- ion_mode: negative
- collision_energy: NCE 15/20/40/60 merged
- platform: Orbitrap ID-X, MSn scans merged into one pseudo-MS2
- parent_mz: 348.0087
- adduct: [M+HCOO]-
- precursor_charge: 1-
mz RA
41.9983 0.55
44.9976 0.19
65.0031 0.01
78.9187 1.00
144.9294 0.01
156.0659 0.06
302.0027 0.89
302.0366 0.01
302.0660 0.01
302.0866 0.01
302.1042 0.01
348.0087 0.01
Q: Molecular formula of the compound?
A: C11H14BrNO4
Q: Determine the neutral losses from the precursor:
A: CH2O2 (formic acid from the adduct) to 302.0027
Q: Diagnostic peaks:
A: 78.9187 = bromide, 41.9983 = cyanate
Q: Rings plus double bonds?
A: 5
Q: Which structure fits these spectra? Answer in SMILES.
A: O=C(NCC1(O)CCOCC1)c1ccc(Br)o1
